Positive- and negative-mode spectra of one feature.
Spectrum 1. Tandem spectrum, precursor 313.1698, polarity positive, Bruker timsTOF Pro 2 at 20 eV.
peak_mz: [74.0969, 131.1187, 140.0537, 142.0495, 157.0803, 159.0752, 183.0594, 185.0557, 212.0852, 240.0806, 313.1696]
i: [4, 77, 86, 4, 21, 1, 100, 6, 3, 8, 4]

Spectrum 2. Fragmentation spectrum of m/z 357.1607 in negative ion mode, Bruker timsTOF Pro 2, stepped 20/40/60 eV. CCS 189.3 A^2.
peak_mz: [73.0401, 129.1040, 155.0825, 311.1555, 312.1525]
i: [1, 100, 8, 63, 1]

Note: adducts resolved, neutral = 312.1625 from 313.1698 as [M+H]+, 312.1625 from 357.1607 as [M+HCOO]-.
FORMULA	C14H24N4O2S
FRAGMENTS	from the [M+H]+ precursor, 240.0806 C10H14N3O2S+, 183.0594 C8H11N2OS+, 157.0803 C7H13N2S+, 140.0537 C7H10NS+, 131.1187 C6H15N2O+
NAME	2-({[1-(4-methyl-1,3-thiazol-2-yl)propyl]carbamoyl}amino)-N-(2-methylpropyl)acetamide
SMILES	CCC(NC(=O)NCC(=O)NCC(C)C)c1nc(C)cs1
